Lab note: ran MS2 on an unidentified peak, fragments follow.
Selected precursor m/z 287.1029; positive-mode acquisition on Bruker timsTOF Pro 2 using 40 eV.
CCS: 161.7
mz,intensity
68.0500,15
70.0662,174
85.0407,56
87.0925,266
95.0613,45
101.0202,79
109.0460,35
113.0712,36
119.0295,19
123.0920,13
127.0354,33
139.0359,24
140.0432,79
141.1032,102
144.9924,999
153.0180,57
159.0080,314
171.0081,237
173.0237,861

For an [M+H]+ ion, the uncharged species has mass 287.1029 - 1.0073 = 286.0956 Da.
At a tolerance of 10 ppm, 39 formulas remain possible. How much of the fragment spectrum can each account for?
C8H14N8O2S -1.5 ppm, 94%
C13H16F2N2OS +1.7 ppm, 100%
C10H15ClN6O2 +3.9 ppm, 95%
Fragments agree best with C13H16F2N2OS, which has 6 rings plus double bonds and a +1.7 ppm error.
Sub-formulas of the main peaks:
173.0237 C8H7F2S+, loss of C5H10N2O
171.0081 C8H5F2S+, loss of C5H12N2O
159.0080 C7H5F2S+, loss of C6H12N2O
144.9924 C6H3F2S+, loss of C7H14N2O
141.1032 C7H13N2O+, loss of C6H4F2S
87.0925 C4H11N2+, loss of C9H6F2OS
70.0662 C4H8N+, loss of C9H9F2NOS; pyrrolinium (proline/pyrrolidine immonium)
Substructure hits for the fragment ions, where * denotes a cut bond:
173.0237 *CCSc1cc(F)ccc1F
171.0081 *CCSc1cc(F)ccc1F
159.0080 *CSc1cc(F)ccc1F
144.9924 *Sc1cc(F)ccc1F
Conclusion: 1-[(3S)-3-aminopyrrolidin-1-yl]-3-[(2,5-difluorophenyl)sulfanyl]propan-1-one, C13H16F2N2OS, NC1CCN(C(=O)CCSc2cc(F)ccc2F)C1.
